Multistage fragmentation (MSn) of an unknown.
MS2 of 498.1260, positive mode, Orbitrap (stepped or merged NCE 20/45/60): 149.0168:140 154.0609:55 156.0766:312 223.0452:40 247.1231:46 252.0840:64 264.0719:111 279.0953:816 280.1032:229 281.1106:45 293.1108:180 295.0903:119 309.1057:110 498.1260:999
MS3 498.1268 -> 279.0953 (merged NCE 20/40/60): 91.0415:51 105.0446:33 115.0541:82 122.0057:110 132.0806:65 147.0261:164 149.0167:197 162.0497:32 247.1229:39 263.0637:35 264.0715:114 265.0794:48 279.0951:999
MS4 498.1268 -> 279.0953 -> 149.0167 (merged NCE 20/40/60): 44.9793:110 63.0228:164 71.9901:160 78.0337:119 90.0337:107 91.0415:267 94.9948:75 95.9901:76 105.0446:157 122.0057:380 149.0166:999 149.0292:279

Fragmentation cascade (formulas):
C23H24N5O4S2+ -(C6H9N3O4S)-> C17H15N2S+
ADDUCT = [M+H]+
FORMULA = C23H23N5O4S2
SMILES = CCc1ccc(-c2csc(Nc3ccc(S(=O)(=O)Nc4cc(OC)nc(OC)n4)cc3)n2)cc1
NAME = N-(2,6-dimethoxypyrimidin-4-yl)-4-{[4-(4-ethylphenyl)-1,3-thiazol-2-yl]amino}benzenesulfonamide
